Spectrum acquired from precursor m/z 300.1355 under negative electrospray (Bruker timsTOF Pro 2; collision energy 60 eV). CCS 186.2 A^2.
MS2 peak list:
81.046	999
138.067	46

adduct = [M-H]-
neutral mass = 301.1426
formula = C16H19N3O3
fragments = 138.067 C6H8N3O-; 81.046 C4H5N2-
rdbe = 9
smiles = CCn1nc(C)cc1C(=O)N(C)Cc1ccc(C(=O)O)cc1
